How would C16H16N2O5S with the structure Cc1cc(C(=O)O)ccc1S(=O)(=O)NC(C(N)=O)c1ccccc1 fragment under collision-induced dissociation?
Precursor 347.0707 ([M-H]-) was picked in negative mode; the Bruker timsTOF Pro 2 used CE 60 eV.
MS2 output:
above 30% of base peak: [135.0450 91.0548]
5-30%: [107.0503 151.0407 155.0152]
below 5%: [78.9989]
Ion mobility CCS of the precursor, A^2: 190.3
